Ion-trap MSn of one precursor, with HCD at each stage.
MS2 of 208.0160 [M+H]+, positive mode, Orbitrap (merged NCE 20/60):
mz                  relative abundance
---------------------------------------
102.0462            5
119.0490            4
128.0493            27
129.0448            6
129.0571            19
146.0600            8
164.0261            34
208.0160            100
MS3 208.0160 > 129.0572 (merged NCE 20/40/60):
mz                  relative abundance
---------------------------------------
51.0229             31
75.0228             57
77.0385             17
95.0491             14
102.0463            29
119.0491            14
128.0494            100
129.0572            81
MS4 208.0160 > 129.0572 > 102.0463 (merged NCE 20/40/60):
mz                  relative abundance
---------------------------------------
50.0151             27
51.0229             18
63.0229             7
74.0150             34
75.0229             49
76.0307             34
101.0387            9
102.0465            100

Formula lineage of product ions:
C10H7ClNO2+ -(CClO2)-> C9H7N+ -(CHN)-> C8H6+
1. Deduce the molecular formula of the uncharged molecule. C10H6ClNO2
2. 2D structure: O=C(O)c1ccc2ncccc2c1Cl
